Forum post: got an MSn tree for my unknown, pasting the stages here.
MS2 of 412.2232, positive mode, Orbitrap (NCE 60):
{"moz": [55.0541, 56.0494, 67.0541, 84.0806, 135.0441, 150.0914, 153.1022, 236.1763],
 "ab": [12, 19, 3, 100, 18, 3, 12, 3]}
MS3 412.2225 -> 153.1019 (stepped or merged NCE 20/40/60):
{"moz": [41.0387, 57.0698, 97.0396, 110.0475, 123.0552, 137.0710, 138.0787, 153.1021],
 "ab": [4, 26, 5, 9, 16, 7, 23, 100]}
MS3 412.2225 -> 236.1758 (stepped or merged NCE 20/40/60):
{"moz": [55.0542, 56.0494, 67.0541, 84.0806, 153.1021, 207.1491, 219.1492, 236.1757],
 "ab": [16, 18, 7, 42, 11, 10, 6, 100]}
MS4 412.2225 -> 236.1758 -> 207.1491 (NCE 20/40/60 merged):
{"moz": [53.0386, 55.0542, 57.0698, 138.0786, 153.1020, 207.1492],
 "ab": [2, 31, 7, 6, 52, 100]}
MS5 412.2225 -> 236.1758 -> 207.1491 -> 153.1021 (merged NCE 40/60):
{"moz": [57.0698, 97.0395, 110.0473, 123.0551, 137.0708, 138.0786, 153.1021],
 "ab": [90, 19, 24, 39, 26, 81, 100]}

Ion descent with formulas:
C23H30N3O4+ -(C15H17NO3)-> C8H13N2O+
C23H30N3O4+ -(C10H8O3)-> C13H22N3O+ -(CH3N)-> C12H19N2O+ -(C4H6)-> C8H13N2O+
{"adduct": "[M+H]+", "formula": "C23H29N3O4", "smiles": "CC(C)(C)c1ccc(OCC2CCN(C(=O)CC3COc4ccccc4O3)C2)nn1"}
